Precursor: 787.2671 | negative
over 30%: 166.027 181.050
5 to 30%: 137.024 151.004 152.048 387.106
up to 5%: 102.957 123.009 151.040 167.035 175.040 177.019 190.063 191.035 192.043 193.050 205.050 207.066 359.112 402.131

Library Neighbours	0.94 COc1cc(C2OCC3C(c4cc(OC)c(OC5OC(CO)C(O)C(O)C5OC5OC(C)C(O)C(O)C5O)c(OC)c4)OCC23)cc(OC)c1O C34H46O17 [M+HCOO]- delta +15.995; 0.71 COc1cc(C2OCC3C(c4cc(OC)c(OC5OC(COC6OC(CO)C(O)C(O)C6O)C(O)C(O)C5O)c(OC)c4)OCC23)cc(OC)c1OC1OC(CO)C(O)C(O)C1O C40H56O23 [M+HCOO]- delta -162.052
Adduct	[M+HCOO]-
Formula	C34H46O18
Fragments	181.050 C9H9O4-; 152.048 C8H8O3-
Class	Lignans, neolignans and related compounds > Lignan glycosides
Np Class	Shikimates and Phenylpropanoids / Lignans / Furofuranoid lignans
Smiles	COc1cc(C2OCC3C(c4cc(OC)c(OC5OC(CO)C(O)C(O)C5O)c(OC)c4)OCC23)cc(OC)c1OC1OC(CO)C(O)C(O)C1O
Name	Liriodendrin
Instrument	Orbitrap ID-X
Collision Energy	NCE 60
